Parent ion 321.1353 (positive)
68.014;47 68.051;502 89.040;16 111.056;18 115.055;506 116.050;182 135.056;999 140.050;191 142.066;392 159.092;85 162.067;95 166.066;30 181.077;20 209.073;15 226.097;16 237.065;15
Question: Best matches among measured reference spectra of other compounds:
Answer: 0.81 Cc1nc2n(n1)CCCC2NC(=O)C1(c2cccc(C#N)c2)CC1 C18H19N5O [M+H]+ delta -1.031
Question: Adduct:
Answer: [M+H]+
Question: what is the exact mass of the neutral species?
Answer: 320.1273
Question: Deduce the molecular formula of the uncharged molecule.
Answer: C18H16N4O2
Question: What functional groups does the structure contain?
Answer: amide, nitrile, benzene ring, pyrimidine
Question: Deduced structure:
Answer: N(C(=O)c1cc(=O)[nH]c(C2CC2)n1)C1(c2cccc(C#N)c2)CC1
Question: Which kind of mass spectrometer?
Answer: Bruker timsTOF Pro 2
Question: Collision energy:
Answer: 40 eV
Question: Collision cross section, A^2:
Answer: 188.0
